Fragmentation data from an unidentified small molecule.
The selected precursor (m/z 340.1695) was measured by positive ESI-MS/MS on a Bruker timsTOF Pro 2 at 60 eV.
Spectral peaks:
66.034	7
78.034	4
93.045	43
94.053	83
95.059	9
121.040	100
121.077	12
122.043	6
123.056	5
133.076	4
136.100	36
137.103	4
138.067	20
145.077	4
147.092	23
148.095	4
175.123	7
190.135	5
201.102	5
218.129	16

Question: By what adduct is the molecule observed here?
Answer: [M+H]+
Question: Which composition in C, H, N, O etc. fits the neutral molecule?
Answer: C16H25N3O3S
Question: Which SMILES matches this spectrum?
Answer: CC(C)Nc1ccc(C(=O)NC2CCCCC2S(C)(=O)=O)cn1
